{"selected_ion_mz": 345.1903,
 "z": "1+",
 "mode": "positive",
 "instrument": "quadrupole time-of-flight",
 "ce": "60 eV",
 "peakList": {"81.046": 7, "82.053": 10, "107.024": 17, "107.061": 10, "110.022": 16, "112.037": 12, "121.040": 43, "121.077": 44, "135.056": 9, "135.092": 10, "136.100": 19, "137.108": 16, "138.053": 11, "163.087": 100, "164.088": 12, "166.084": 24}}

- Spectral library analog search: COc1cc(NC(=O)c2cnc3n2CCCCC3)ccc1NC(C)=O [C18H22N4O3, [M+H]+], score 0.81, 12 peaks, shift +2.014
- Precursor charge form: [M+H]+
- Neutral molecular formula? C16H23F3N4O
- Identify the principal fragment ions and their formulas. 166.084 C7H11F3N+, 163.087 C9H11N2O+, 138.053 C5H7F3N+, 137.108 C8H13N2+, 121.040 C6H5N2O+, 112.037 C3H5F3N+, 110.022 C3H3F3N+, 107.024 C5H3N2O+
- Report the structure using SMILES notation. O=C(NCC1CCCN1CC(F)(F)F)c1cnc2n1CCCCC2
- Name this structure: N-{[1-(2,2,2-trifluoroethyl)pyrrolidin-2-yl]methyl}-5H,6H,7H,8H,9H-imidazo[1,2-a]azepine-3-carboxamide
